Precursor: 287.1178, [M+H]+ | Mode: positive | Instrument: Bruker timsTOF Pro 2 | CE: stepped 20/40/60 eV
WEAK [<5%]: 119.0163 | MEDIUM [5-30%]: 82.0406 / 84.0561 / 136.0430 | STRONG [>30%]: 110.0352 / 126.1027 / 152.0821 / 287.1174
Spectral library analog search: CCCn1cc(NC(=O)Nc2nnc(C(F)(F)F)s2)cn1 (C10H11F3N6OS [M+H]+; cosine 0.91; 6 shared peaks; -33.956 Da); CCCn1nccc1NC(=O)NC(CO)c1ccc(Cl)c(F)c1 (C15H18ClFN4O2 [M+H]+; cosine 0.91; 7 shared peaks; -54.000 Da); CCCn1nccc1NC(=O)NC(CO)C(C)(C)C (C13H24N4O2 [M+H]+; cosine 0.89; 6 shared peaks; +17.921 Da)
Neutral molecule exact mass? 286.1100
Which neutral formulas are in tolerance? C11H18N4O3S (+2.0 ppm), C9H23N2O4PS (-3.8 ppm), C16H15FN2O2 (-4.3 ppm); 32 CHNOPSFCl formulas within 10 ppm
What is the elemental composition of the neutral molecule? C11H18N4O3S
Identify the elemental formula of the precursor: C11H19N4O3S+
Which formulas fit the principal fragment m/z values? 152.0821 C7H10N3O+, 126.1027 C6H12N3+, 110.0352 C4H4N3O+
Elucidated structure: CC(C)n1ccc(NC(=O)NC2CCS(=O)(=O)C2)n1
